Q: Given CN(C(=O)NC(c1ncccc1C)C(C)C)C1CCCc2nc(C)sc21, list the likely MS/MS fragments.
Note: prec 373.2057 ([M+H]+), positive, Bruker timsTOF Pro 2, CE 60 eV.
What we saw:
dominant (> 30 %) | 152.054, 148.113, 111.027
intermediate (5–30 %) | 150.038, 133.089, 132.081, 118.066, 113.023, 107.073, 106.065, 94.066, 77.039, 67.054
minor (≤ 5 %) | 148.064, 120.081, 92.050
CCS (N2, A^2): 191.0
